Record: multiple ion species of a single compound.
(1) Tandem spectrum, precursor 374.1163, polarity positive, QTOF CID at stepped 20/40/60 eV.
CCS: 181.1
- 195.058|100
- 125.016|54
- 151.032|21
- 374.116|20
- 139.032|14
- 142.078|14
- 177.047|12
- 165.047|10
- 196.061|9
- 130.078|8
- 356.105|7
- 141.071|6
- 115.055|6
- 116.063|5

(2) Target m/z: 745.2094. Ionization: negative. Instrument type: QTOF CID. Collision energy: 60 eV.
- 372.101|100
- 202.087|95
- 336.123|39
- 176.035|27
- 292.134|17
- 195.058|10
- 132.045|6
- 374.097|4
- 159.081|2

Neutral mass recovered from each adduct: 373.1090 from 374.1163 as [M+H]+, 373.1083 from 745.2094 as [2M-H]-.
1. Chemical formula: C20H20ClNO4
2. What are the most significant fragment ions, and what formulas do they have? from the [M+H]+ precursor, 195.058 C11H12ClO+; 151.032 C9H8Cl+; 142.078 C11H10+; 139.032 C8H8Cl+; 125.016 C7H6Cl+
3. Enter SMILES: O=C(O)c1cccc(CNC(=O)C2(c3ccccc3Cl)CCOCC2)c1
